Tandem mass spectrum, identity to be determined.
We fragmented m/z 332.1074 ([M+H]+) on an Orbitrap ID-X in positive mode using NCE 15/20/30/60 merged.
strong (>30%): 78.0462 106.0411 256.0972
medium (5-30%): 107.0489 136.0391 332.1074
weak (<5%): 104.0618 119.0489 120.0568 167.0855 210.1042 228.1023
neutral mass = 331.0991
precursor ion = C16H18N3O3S+
fragments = 256.0972 C15H14NO3+, 136.0391 C7H6NO2+, 107.0489 C7H7O+, 78.0462 C6H6+
diagnostic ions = 107.0489 = hydroxybenzyl
formula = C16H17N3O3S
class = Benzenoids > Benzene and substituted derivatives > Nitrobenzenes
groups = nitro, thioether, benzene ring
smiles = N=C(N)SCCc1ccc(OCc2ccc([N+](=O)[O-])cc2)cc1
